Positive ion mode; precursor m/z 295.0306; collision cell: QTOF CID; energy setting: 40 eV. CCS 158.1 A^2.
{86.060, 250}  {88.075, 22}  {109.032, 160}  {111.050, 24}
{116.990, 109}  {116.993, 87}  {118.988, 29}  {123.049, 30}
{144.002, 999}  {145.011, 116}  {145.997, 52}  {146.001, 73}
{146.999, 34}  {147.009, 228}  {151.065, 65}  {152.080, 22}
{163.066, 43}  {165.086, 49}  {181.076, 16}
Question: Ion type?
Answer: [M+H]+
Question: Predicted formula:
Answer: C10H12ClFN2O3S
Question: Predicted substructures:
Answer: aniline nitrogen; sulfonamide; benzene ring; morpholine; aryl fluoride; aryl chloride
Question: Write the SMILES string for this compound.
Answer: O=S(=O)(Nc1ccc(F)c(Cl)c1)N1CCOCC1
